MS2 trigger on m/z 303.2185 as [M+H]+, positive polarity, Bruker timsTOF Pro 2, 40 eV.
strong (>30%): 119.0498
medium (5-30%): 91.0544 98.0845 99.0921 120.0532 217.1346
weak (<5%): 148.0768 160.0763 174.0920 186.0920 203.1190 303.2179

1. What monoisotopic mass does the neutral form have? 302.2107
2. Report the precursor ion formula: C17H27N4O+
3. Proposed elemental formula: C17H26N4O
4. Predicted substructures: amide; primary amine; tertiary amine; benzene ring; piperazine; pyrrolidine
5. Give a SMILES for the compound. CN1CCN(Cc2cccc(C(=O)N3CCC(N)C3)c2)CC1
